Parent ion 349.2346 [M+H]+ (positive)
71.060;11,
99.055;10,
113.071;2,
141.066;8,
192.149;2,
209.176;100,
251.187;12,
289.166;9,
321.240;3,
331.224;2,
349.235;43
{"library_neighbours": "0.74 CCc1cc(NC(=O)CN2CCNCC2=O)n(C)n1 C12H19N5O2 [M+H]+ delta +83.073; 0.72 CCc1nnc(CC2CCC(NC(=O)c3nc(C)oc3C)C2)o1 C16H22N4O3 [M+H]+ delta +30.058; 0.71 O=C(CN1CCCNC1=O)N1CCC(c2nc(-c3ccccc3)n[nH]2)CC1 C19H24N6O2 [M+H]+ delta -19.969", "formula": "C17H28N6O2", "fragments": "289.166 C15H21N4O2+; 251.187 C13H23N4O+; 209.176 C11H21N4+; 99.055 C4H7N2O+; 71.060 C3H7N2+", "smiles": "CCCCCn1nc(C)c(C=NNC(=O)CC2NCCNC2=O)c1C", "instrument": "Orbitrap ID-X", "collision_energy": "NCE 20"}
